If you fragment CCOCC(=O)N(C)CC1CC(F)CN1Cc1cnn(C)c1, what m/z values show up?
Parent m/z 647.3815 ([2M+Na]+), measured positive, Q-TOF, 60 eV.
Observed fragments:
**major** 335.1856
**moderate** 153.0763
**minor** 95.0605 124.0380 237.1370
